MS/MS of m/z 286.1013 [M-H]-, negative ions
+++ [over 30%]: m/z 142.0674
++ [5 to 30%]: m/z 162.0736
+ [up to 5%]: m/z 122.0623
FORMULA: C12H15F2N3O3
FRAGMENTS: 162.0736 C7H10F2NO-, 142.0674 C7H9FNO-
RDBE: 6
SMILES: O=C(O)Cn1ccc(NC(=O)C2CCC(F)(F)CC2)n1
INSTRUMENT: Bruker timsTOF Pro 2
COLLISION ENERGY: 40 eV
CCS: 168.8
